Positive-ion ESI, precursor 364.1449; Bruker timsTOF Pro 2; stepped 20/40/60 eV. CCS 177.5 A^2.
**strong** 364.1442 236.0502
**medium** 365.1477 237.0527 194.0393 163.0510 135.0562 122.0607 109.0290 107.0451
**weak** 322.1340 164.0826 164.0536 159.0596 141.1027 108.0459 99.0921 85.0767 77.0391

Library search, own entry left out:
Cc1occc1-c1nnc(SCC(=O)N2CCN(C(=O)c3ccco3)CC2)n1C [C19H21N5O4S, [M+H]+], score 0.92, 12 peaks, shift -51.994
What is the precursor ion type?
[M+H]+
Which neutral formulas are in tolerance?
C16H21N5O3S (+3.1 ppm), C15H23ClF5NO (-3.3 ppm), C11H22ClN9OS (+5.4 ppm), C10H26ClN5O5S (+9.1 ppm); 85 CHNOPSFCl formulas within 10 ppm
Which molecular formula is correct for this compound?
C16H21N5O3S
Which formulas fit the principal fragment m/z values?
236.0502 C10H10N3O2S+; 194.0393 C8H8N3OS+; 135.0562 C7H7N2O+
Which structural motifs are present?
amide; thioether; piperazine; furan
Please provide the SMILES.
CC(=O)N1CCN(C(=O)CSc2nnc(-c3ccoc3C)n2C)CC1
